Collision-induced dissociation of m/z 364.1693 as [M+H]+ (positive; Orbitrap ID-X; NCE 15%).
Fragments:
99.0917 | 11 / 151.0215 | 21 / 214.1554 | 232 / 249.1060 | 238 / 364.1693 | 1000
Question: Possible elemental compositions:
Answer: C16H19F2N7O (+0.3 ppm), C18H25N3O3S (+1.0 ppm), C13H26ClN7OS (+3.3 ppm); 34 CHNOPSFCl formulas within 5 ppm
Question: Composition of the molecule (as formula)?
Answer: C18H25N3O3S
Question: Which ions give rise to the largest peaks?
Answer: 249.1060 C13H17N2OS+, 214.1554 C10H20N3O2+
Question: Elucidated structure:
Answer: c1cscc1C1CC1C(=O)N1CCN(CC(=O)N2CCOCC2)CC1
Question: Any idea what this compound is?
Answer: rac-1-(morpholin-4-yl)-2-{4-[(1R,2R)-2-(thiophen-3-yl)cyclopropanecarbonyl]piperazin-1-yl}ethan-1-one
